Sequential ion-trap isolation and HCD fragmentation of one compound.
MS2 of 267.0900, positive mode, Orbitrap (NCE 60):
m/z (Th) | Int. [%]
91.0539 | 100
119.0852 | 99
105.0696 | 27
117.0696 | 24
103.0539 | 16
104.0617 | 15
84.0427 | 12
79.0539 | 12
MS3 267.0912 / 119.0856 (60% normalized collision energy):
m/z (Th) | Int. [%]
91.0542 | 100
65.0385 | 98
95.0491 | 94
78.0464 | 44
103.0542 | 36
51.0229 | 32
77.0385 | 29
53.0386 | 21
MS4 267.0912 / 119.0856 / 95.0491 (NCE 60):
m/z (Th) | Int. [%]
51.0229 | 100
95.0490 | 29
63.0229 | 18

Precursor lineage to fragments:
C11H15N4O2S+, minus C2H4N4O2S gives C9H11+
Question: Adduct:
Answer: [M+H]+
Question: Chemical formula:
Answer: C11H14N4O2S
Question: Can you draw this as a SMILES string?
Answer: O=S(=O)(Nc1ncn[nH]1)c1c(C)cc(C)cc1C
